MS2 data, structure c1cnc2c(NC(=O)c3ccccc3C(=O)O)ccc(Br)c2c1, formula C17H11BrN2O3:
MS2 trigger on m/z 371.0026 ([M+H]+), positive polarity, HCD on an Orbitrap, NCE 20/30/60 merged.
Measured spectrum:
major (30-100%) at m/z 144.0678 [C9H8N2+]; 149.0231 [C8H5O3+]; 222.9864 [C9H8BrN2+].
moderate (5-30%) at m/z 65.0382; 121.0280 [C7H5O2+]; 121.0390; 229.0755 [C16H9N2+]; 230.0833 [C16H10N2+]; 352.9918 [C17H10BrN2O2+].
minor (0-5%) at m/z 93.0331 [C6H5O+]; 111.0436; 246.0781 [C16H10N2O+]; 371.0026 [C17H12BrN2O3+].
